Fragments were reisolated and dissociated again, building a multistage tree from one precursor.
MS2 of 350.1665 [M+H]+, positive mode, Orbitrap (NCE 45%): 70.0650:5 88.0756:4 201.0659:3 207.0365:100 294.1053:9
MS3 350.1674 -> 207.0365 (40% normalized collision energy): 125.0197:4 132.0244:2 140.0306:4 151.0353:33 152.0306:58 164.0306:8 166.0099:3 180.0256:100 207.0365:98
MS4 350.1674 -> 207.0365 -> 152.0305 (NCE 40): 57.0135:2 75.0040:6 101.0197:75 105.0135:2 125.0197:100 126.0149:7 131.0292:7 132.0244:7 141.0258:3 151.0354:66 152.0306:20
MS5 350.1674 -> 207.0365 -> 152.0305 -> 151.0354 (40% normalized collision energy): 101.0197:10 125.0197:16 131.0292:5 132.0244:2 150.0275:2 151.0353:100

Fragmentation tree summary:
C18H22F2N3O2+ -(C8H17NO)-> C10H5F2N2O+ -(C2HNO)-> C8H4F2N+
Q: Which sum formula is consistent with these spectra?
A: C18H21F2N3O2
Q: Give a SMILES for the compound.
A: C1N(C(=O)c2cn(C(C)(C)C)nc2-c2ccc(F)cc2F)CC1(C)O
Q: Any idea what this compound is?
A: 1-[1-tert-butyl-3-(2,4-difluorophenyl)-1H-pyrazole-4-carbonyl]-3-methylazetidin-3-ol
